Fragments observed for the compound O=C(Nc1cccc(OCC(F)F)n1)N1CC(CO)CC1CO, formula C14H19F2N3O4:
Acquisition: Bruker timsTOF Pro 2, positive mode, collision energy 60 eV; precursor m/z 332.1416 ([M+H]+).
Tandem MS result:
119.025 <100.0>  91.030 <92.4>  137.035 <53.9>  94.029 <51.4>  110.048 <48.3>  96.082 <35.8>  201.048 <34.5>  158.042 <33.0>  136.027 <32.8>  93.045 <30.1>  108.032 <28.6>  181.041 <24.5>
